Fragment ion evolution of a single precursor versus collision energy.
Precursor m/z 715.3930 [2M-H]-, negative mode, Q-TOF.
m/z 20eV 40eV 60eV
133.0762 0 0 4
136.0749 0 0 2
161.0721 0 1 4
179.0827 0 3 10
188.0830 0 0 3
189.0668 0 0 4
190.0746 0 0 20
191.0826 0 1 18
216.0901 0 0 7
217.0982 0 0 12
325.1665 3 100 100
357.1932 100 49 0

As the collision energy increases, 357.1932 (C19H25N4O3-) gives way to 325.1665 (C18H21N4O2-) as the dominant ion.
Q: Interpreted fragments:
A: 357.1932 C19H25N4O3-, 325.1665 C18H21N4O2-, 217.0982 C12H13N2O2-, 191.0826 C10H11N2O2-
Q: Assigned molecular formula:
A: C19H26N4O3
Q: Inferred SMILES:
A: COC1CC(c2nc(C)c(C)[nH]2)N(C(=O)c2cc(O)nc(C(C)C)c2)C1
